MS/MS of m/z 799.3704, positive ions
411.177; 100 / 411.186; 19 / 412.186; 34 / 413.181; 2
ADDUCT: [2M+Na]+
FORMULA: C23H24N4O2
INSTRUMENT: Bruker timsTOF Pro 2
COLLISION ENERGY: 20 eV
CCS: 283.1
